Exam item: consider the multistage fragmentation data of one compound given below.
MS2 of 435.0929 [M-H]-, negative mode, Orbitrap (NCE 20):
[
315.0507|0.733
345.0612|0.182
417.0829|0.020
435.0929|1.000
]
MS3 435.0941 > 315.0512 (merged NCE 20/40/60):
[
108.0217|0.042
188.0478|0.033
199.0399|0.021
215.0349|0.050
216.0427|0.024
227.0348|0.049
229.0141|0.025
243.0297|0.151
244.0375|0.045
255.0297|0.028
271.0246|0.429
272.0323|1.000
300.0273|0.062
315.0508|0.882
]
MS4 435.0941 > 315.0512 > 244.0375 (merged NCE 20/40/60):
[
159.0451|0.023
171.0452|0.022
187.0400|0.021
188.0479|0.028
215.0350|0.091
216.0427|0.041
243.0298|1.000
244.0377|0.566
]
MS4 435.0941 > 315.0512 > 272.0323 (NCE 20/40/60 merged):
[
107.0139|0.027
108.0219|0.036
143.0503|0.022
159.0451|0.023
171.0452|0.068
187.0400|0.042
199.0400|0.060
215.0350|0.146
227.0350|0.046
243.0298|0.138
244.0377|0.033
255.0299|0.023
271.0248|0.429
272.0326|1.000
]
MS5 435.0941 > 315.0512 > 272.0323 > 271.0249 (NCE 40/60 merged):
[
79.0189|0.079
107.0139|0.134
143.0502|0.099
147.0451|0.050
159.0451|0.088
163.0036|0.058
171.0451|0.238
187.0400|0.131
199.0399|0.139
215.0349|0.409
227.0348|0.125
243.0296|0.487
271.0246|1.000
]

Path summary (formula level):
C20H19O11- -(C4H8O4)-> C16H11O7- -(C3H3O2)-> C13H8O5-
C20H19O11- -(C4H8O4)-> C16H11O7- -(C2H3O)-> C14H8O6- -(H)-> C14H7O6-
State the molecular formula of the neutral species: C20H20O11. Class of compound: Organoheterocyclic compounds > Benzopyrans. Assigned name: 7-O-Methylmangiferin. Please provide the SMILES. COc1cc2c(=O)c3c(O)c(C4OC(CO)C(O)C(O)C4O)c(O)cc3oc2cc1O.
